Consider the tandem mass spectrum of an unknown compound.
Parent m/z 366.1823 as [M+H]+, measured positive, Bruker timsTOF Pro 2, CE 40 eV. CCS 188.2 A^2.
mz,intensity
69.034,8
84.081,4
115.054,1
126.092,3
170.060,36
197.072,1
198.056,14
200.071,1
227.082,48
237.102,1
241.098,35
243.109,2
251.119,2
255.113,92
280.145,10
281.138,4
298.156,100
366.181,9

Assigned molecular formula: C21H23N3O3. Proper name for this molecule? 1-cyclopropanecarbonyl-4-(4-phenoxypyridine-2-carbonyl)-1,4-diazepane. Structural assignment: O=C(c1cc(Oc2ccccc2)ccn1)N1CCCN(C(=O)C2CC2)CC1.
